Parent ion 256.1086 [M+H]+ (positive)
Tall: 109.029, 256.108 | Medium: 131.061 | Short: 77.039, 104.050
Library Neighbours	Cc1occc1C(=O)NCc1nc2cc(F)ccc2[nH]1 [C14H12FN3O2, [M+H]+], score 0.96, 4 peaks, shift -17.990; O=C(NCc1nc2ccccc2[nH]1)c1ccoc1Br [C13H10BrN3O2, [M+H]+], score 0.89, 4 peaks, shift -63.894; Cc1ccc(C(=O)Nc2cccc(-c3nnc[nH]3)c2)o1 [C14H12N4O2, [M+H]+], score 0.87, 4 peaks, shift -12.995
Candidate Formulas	C6H15ClFN7O (+1.0 ppm), C14H13N3O2 (+2.1 ppm), C8H15F2N3O4 (-6.8 ppm), C6H18ClN7S (-7.7 ppm), C10H19ClFNO3 (-9.5 ppm); 16 CHNOPSFCl formulas within 10 ppm
Formula	C14H13N3O2
Fragments	131.061 C8H7N2+; 109.029 C6H5O2+
Rdbe	10
Smiles	Cc1occc1C(=O)NCc1nc2ccccc2[nH]1
Instrument	Bruker timsTOF Pro 2
Collision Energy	20/40/60 eV combined
Ccs	159.4
